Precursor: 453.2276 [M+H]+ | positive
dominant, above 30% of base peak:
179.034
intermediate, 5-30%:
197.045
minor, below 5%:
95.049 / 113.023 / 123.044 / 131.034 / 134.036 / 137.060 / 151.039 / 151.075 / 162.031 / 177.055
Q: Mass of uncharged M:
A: 452.2199
Q: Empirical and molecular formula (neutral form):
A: C27H32O6
Q: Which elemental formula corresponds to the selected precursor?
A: C27H33O6+
Q: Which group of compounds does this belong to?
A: Flavonoids / Flavans
Q: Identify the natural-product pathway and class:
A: Shikimates and Phenylpropanoids / Flavonoids
Q: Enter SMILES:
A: C=C(C)C(CC=C(C)C)Cc1c(O)cc(OC)c2c1OC(c1ccc(O)cc1OC)CC2=O
Q: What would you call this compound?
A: (2S)-2'-methoxykurarinone
Q: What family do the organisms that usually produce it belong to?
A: Fabaceae
Q: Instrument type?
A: Orbitrap ID-X
Q: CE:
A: 60% (normalized)
